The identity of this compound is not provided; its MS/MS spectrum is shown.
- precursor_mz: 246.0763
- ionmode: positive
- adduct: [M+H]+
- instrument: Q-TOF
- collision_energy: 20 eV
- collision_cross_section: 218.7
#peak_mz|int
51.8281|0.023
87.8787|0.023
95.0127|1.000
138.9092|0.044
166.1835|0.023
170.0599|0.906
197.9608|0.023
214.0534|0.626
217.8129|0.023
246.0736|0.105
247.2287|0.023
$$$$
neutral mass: 245.0688
formula: C13H11NO4
name: methyl 4-(furan-3-amido)benzoate
smiles: O=C(OC)c1ccc(NC(=O)c2ccoc2)cc1
